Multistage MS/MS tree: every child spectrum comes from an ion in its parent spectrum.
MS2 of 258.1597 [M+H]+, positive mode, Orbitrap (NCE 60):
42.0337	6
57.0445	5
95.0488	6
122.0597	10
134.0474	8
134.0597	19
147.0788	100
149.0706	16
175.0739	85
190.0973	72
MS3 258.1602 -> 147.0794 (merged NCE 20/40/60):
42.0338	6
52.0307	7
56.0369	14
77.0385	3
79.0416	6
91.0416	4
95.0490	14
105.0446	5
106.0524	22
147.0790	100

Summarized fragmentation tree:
C15H20N3O+ -(C7H11O)-> C8H9N3+
Which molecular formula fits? C15H19N3O
Predicted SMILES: COc1ccc(-c2nc(C)nn2C2CCCC2)cc1
